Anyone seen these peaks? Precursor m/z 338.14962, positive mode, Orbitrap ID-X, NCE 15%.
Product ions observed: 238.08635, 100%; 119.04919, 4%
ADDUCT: [M+H]+
NEUTRAL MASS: 337.1426
PRECURSOR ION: C19H20N3O3+
FRAGMENTS: 238.08635 C15H12NO2+; 119.04919 C8H7O+
FORMULA: C19H19N3O3
RDBE: 12
GROUPS: amide; benzene ring
SMILES: Cc1ccccc1C(=O)Nc1ccc(C(=O)NNC(=O)C2CC2)cc1
